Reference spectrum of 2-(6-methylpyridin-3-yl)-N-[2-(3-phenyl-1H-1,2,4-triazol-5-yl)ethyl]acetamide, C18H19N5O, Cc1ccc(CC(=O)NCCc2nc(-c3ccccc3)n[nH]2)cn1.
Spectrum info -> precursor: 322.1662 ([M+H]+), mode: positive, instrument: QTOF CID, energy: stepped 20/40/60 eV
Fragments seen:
above 30% of base peak: 106.066 / 134.061 / 172.088 / 189.114 / 322.166 | 5-30%: 77.039 / 79.054 / 104.050 / 119.061 / 160.088 | below 5%: 92.050 / 133.076 / 304.156
